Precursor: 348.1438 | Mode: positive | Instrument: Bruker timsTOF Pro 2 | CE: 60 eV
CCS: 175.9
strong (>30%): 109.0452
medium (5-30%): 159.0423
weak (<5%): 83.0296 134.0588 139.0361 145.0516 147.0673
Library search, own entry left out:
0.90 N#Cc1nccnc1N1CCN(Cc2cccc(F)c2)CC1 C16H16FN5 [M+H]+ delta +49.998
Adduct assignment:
[M+H]+
From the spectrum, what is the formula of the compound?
C17H16F3N5
Composition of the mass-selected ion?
C17H17F3N5+
Major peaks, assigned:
159.0423 C8H6F3+, 147.0673 C7H7N4+
Annotated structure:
N#Cc1nccnc1N1CCN(C(c2ccccc2)C(F)(F)F)CC1
